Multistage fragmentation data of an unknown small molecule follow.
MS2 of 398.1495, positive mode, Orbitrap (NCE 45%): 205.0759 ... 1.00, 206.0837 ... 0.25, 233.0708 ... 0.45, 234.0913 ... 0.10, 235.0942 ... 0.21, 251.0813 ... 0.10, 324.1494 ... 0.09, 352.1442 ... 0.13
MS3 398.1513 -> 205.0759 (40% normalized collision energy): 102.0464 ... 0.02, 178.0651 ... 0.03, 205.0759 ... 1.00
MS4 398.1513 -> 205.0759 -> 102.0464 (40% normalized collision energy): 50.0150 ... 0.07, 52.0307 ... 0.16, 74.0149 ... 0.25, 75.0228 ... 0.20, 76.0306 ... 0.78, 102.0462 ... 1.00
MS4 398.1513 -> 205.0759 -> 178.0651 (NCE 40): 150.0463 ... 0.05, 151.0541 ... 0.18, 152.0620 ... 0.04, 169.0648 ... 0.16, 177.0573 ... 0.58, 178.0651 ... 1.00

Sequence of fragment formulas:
C24H20N3O3+ -(C10H11NO3)-> C14H9N2+ -(C6H3N2)-> C8H6+
C24H20N3O3+ -(C10H11NO3)-> C14H9N2+ -(CHN)-> C13H8N+
Note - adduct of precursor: [M+H]+
Composition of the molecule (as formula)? C24H19N3O3
Structure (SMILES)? O=C(NC(Cc1ccccc1)C(=O)O)c1cc(-c2ccccn2)nc2ccccc12
